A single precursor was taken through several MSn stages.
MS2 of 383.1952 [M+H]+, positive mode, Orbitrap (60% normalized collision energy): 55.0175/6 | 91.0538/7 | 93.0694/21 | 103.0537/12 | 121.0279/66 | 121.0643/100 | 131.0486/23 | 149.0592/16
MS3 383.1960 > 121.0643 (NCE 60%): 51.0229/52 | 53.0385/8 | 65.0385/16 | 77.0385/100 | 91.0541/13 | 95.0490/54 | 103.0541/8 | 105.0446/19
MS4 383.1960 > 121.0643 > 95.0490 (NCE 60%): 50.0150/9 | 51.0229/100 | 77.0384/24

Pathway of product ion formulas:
C22H27N2O4+ -(C14H18N2O3)-> C8H9O+ -(C2H2)-> C6H7O+
- Formula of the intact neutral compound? C22H26N2O4
- Molecular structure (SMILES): CCOc1ccc(N2CC(CNC(=O)c3ccccc3OCC)CC2=O)cc1
